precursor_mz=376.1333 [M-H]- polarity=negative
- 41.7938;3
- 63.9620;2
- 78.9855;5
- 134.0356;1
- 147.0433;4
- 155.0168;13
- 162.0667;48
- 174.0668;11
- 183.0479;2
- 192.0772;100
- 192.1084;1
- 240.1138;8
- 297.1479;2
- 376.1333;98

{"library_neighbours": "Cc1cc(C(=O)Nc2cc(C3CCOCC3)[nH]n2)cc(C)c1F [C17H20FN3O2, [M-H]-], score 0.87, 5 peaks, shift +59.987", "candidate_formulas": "C18H23N3O4S (-0.9 ppm), C14H27F3NO3PS (+1.2 ppm), C12H29Cl2N5O2S (-3.5 ppm); 52 CHNOPSFCl formulas within 5 ppm", "formula": "C18H23N3O4S", "fragments": "240.1138 C14H14N3O-, 192.0772 C9H10N3O2-, 174.0668 C9H8N3O-, 162.0667 C8H8N3O-, 155.0168 C7H7O2S-", "groups": "amide; sulfone; benzene ring; pyrazole", "smiles": "CCc1ccc(S(C)(=O)=O)cc1C(=O)Nc1cc(C2CCOCC2)[nH]n1", "instrument": "Orbitrap ID-X", "collision_energy": "stepped or merged NCE 20/45/60"}
